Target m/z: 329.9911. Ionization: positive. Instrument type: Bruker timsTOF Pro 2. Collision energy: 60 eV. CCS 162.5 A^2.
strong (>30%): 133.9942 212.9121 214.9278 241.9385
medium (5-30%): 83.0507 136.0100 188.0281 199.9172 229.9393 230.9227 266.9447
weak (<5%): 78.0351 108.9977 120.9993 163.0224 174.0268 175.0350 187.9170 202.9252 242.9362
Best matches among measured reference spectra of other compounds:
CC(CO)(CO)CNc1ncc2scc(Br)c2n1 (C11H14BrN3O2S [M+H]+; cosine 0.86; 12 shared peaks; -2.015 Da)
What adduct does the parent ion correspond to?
[M+H]+
Assigned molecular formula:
C11H12BrN3O2S
Peak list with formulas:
241.9385 C7H5BrN3S+; 212.9121 C6H2BrN2S+; 133.9942 C6H2N2S+
Enter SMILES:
OC1(CNc2ncc3scc(Br)c3n2)CCOC1
